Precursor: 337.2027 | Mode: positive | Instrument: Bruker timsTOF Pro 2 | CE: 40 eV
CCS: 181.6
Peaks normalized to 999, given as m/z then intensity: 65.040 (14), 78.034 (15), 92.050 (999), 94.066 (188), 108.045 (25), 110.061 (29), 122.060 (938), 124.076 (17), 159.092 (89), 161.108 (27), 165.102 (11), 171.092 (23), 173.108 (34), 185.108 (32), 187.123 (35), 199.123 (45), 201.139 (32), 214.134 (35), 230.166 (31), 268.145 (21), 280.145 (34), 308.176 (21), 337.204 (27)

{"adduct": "[M+H]+", "formula": "C20H24N4O", "fragments": "214.134 C13H16N3+; 199.123 C13H15N2+; 187.123 C12H15N2+; 173.108 C11H13N2+; 159.092 C10H11N2+; 122.060 C7H8NO+; 94.066 C6H8N+; 92.050 C6H6N+", "smiles": "C1CCC(c2nc3cc(C)ccc3[nH]2)CN1Cc1cccnc1OC"}
